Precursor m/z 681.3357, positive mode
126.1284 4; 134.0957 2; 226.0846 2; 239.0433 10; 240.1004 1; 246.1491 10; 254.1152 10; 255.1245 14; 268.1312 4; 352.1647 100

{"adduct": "[2M+Na]+", "neutral_mass": "329.1739", "formula": "C18H23N3O3", "precursor_ion": "C36H46N6NaO6+", "fragments": "268.1312 C15H19NNaO2+; 254.1152 C14H17NNaO2+; 246.1491 C15H20NO2+; 239.0433 C11H8N2NaO3+", "rdbe": "9", "name": "3-ethyl-1-{2-[(5-methyl-1,2,4-oxadiazol-3-yl)methoxy]benzoyl}piperidine", "smiles": "CCC1CCCN(C(=O)c2ccccc2OCc2noc(C)n2)C1", "instrument": "Bruker timsTOF Pro 2", "collision_energy": "60 eV", "ccs": "250.1"}
